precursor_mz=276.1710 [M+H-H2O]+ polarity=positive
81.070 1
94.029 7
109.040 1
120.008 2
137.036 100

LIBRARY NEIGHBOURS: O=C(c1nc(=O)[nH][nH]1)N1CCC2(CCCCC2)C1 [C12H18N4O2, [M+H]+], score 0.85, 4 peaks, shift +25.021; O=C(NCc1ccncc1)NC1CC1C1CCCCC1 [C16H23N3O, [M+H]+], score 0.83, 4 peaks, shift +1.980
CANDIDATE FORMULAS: C15H23N3O3 (+1.2 ppm), C12H24FN3O4 (-2.7 ppm), C8H20FN9O2 (+6.4 ppm), C13H20FN7 (-7.3 ppm); 13 CHNOPSFCl formulas within 10 ppm
FORMULA: C15H23N3O3
SMILES: c1c(C(N)=O)c[nH]c1C(=O)NCC(C)(C)C1(O)CCCC1
NAME: N2-[2-(1-hydroxycyclopentyl)-2-methylpropyl]-1H-pyrrole-2,4-dicarboxamide
INSTRUMENT: Bruker timsTOF Pro 2
COLLISION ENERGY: 40 eV
CCS: 169.3
